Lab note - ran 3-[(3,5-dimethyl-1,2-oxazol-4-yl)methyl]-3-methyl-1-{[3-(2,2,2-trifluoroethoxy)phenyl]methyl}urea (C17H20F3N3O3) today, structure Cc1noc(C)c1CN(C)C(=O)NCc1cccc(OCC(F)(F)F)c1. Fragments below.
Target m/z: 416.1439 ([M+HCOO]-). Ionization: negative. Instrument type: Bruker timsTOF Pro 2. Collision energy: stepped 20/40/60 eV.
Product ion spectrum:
[115.020, 5];[135.025, 13];[155.032, 8];[164.051, 9];[184.060, 6];[221.073, 13];[241.080, 95];[261.086, 85];[370.138, 100]
CCS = 193.1
